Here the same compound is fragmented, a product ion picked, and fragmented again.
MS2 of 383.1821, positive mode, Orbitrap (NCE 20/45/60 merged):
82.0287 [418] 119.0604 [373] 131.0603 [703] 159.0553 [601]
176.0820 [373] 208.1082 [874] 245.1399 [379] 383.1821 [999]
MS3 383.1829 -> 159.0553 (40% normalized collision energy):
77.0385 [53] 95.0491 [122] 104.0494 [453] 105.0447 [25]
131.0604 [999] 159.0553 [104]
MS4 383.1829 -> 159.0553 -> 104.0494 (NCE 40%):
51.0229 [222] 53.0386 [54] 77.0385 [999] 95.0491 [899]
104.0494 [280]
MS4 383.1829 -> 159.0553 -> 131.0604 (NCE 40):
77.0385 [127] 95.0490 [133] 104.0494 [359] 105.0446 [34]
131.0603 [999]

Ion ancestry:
C19H23N6O3+ -(C10H16N4O2)-> C9H7N2O+ -(C2HNO)-> C7H6N+
C19H23N6O3+ -(C10H16N4O2)-> C9H7N2O+ -(CO)-> C8H7N2+
Which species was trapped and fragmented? [M+H]+. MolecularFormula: C19H22N6O3. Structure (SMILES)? Cn1c(N2CCC(NC(=O)Cn3cnc4ccccc43)C2)cc(=O)n(C)c1=O.
